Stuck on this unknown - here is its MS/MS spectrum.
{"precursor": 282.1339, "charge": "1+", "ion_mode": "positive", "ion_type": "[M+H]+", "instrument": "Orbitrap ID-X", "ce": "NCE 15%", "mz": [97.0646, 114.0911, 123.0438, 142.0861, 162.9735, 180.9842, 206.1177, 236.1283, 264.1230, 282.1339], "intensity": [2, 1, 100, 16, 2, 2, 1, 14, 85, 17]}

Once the [M+H]+ adduct is accounted for, M = 282.1339 - 1.0073 = 281.1266 Da.
Within 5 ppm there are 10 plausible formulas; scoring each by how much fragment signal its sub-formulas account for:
C14H19NO5 +1.1 ppm, 99%
C12H21F2NO2S +1.8 ppm, 53%
C11H20FNO6 -3.0 ppm, 53%
C9H20ClN5O3 +4.1 ppm, 48%
C8H20N5O4P +4.7 ppm, 48%
Scoring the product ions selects C14H19NO5 (mass error +1.1 ppm, RDBE 6).
Which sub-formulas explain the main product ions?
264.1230 C14H18NO4+, loss of water (H2O)
236.1283 C13H18NO3+, loss of formic acid (or H2O + CO) (CH2O2)
142.0861 C7H12NO2+, loss of C7H8O3
123.0438 C7H7O2+, loss of C7H13NO3
Assign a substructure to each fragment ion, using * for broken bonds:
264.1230 *C(=O)C1(CNC(=O)c2cc(C)oc2C)CCOCC1
236.1283 *C1(CNC(=O)c2cc(C)oc2C)CCOCC1
123.0438 *C(=O)c1cc(C)oc1C
Pretty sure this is Cc1cc(C(=O)NCC2(C(=O)O)CCOCC2)c(C)o1 - formula checks out as C14H19NO5.
